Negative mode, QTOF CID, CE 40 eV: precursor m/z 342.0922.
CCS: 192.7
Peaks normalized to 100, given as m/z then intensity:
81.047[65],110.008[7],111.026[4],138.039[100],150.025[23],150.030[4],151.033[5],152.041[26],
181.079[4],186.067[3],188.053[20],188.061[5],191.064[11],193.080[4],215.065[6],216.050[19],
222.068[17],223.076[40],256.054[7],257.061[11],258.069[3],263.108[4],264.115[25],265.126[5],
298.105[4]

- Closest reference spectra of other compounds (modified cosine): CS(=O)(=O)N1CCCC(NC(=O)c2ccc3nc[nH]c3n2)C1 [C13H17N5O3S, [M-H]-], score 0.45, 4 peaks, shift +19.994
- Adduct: [M-H]-
- Formula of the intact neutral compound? C17H17N3O3S
- Structure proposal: C=CCN(C(=O)c1ccc(C(=O)O)cn1)c1nc2c(s1)CCCC2
